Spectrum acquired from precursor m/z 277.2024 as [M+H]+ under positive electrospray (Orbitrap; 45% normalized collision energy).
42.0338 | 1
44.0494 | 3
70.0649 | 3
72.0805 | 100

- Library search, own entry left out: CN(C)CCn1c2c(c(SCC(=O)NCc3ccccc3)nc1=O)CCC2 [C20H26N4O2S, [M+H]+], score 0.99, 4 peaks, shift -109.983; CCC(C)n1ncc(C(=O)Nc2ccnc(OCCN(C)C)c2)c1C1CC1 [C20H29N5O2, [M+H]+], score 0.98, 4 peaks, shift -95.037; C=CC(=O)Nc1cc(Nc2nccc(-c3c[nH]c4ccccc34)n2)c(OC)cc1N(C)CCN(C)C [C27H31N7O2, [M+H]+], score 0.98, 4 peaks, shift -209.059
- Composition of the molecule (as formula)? C15H24N4O
- Present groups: amide; tertiary amine; pyrazole
- Identity: N-{1-[2-(dimethylamino)ethyl]-1H-pyrazol-3-yl}spiro[2.4]heptane-1-carboxamide
- Tentative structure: CN(C)CCn1ccc(NC(=O)C2CC23CCCC3)n1
